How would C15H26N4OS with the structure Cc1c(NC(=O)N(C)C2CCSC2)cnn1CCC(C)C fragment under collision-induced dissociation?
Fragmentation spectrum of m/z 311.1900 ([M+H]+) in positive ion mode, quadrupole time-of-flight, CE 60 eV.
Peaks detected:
large, >30%: m/z 124.0512
medium, 5-30%: m/z 81.0452, 82.0529, 87.0269, 96.0561, 97.0405, 107.0249
small, <5%: m/z 85.0112, 194.1290
